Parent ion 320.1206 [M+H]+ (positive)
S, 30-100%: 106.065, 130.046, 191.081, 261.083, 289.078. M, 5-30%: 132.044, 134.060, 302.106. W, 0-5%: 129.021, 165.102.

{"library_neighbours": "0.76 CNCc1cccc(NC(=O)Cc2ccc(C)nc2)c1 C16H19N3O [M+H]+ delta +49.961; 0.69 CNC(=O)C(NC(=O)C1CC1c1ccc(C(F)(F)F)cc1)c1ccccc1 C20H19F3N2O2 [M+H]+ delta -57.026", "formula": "C16H15F2N3O2", "fragments": "289.078 C15H11F2N2O2+, 261.083 C14H11F2N2O+, 191.081 C10H11N2O2+, 130.046 C6H6F2N+, 106.065 C7H8N+", "rdbe": "10", "smiles": "CNC(=O)Cc1ccc(NC(=O)Nc2c(F)cccc2F)cc1", "instrument": "Orbitrap ID-X", "collision_energy": "NCE 30%"}
